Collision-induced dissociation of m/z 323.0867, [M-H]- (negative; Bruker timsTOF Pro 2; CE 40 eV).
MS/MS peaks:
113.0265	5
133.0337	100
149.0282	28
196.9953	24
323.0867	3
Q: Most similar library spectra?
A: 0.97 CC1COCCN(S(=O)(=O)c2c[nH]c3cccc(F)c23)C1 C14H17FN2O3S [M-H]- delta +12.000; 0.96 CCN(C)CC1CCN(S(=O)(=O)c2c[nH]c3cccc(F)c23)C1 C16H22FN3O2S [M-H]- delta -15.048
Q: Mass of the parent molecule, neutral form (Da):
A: 324.0944
Q: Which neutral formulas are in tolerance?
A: C15H17FN2O3S (-1.3 ppm), C9H15F2N6O3P (+8.8 ppm), C13H14F2N6S (-8.9 ppm); 74 CHNOPSFCl formulas within 10 ppm
Q: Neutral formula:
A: C15H17FN2O3S
Q: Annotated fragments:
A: 196.9953 C8H4FNO2S-
Q: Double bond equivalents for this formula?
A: 8
Q: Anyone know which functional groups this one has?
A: sulfonamide, benzene ring, indole, morpholine, aryl fluoride
Q: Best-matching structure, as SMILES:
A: O=S(=O)(c1c[nH]c2cccc(F)c12)N1CCOCC12CCC2
Q: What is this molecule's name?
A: 5-[(4-fluoro-1H-indol-3-yl)sulfonyl]-8-oxa-5-azaspiro[3.5]nonane
